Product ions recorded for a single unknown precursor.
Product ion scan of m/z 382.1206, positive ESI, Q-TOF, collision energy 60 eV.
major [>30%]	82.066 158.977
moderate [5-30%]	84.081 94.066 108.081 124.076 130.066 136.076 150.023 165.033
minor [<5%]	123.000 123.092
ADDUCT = [M+H]+
DIAGNOSTIC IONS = 84.081 = tetrahydropyridinium (piperidine type)
FORMULA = C17H21Cl2N5O
NAME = N-[(3,4-dichlorophenyl)methyl]-N,5-dimethyl-1-(piperidin-4-yl)-1H-1,2,3-triazole-4-carboxamide
SMILES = n1nn(C2CCNCC2)c(C)c1C(=O)N(C)Cc1ccc(Cl)c(Cl)c1
